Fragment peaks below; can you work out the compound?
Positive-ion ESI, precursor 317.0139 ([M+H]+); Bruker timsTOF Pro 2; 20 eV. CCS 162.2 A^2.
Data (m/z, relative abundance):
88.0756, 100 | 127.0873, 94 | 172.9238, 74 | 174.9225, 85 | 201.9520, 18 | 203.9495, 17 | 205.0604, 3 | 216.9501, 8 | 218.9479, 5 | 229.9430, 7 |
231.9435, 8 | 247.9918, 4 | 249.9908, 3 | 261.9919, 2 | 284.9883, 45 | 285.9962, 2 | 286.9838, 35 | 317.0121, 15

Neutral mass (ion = [M+H]+): 317.0139 - 1.0073 = 316.0066 Da.
The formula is C11H13BrN2O4 (+2.4 ppm, RDBE 6).
Assign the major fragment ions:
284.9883 C10H10BrN2O3+, loss of methanol (CH4O)
201.9520 C6H5BrNO2+, loss of C5H9NO2
172.9238 C5H2BrO2+, loss of C6H12N2O2
127.0873 C6H11N2O+, loss of C5H3BrO3
88.0756 C4H10NO+, loss of C7H4BrNO3
Annotation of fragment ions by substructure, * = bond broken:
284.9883 *CCN1CN(C(=O)c2ccc(Br)o2)CC1=O
172.9238 *C(=O)c1ccc(Br)o1
88.0756 *CN(*)CCOC
So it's COCCN1CN(C(=O)c2ccc(Br)o2)CC1=O, which fits C11H13BrN2O4.
